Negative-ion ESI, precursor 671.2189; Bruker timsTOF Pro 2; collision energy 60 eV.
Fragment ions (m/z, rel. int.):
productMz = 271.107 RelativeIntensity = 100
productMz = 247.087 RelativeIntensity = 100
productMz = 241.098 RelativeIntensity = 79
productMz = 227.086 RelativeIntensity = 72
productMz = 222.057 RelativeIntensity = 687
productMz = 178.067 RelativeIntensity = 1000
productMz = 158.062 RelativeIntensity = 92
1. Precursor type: [2M-H]-
2. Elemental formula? C16H17FN2O5
3. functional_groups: carboxylic acid; amide; lactam; benzene ring; morpholine; aryl fluoride
4. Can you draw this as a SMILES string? O=C(O)C1COCCN1C(=O)c1cc(N2CCCC2=O)ccc1F
